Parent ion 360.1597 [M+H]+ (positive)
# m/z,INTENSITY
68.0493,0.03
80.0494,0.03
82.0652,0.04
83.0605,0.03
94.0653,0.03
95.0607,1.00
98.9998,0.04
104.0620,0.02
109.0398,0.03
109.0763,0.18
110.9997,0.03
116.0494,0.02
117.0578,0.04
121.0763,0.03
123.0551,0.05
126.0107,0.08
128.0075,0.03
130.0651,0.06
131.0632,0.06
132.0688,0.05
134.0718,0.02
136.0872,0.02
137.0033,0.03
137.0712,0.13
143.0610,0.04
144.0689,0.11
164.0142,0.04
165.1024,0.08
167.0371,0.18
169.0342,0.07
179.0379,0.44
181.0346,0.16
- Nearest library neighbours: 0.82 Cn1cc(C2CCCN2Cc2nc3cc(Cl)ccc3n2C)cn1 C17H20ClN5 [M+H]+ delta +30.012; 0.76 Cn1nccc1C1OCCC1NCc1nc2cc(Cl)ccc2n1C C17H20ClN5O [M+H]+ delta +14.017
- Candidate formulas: C18H22ClN5O (+3.2 ppm), C21H18FN5 (-6.1 ppm), C16H26NO6P (+7.4 ppm), C10H23F2N7O3S (-7.5 ppm), C20H25NO3S (-8.6 ppm); 66 CHNOPSFCl formulas within 10 ppm
- State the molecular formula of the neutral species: C18H22ClN5O
- Which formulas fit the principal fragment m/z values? 179.0379 C9H8ClN2+, 167.0371 C8H8ClN2+, 137.0712 C7H9N2O+, 109.0763 C6H9N2+, 95.0607 C5H7N2+
- Please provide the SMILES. Cn1cc(C2OCCCC2NCc2nc3cc(Cl)ccc3n2C)cn1
- Which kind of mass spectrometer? Bruker timsTOF Pro 2
- CE: 60 eV
- Collision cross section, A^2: 182.1
